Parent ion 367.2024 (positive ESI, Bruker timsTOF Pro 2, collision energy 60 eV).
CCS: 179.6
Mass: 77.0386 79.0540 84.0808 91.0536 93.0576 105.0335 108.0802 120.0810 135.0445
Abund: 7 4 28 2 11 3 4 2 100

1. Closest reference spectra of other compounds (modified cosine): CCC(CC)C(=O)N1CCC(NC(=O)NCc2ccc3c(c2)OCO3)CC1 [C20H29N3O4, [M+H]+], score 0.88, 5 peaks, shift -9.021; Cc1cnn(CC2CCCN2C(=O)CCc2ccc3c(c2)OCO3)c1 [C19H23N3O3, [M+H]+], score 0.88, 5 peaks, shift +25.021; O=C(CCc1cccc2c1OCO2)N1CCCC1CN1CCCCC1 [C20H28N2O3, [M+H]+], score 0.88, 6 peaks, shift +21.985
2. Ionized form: [M+H]+
3. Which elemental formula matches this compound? C22H26N2O3
4. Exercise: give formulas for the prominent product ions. 135.0445 C8H7O2+, 93.0576 C6H7N+, 84.0808 C5H10N+
5. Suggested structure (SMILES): CN(c1ccccc1)C1CCN(C(=O)CCc2ccc3c(c2)OCO3)CC1
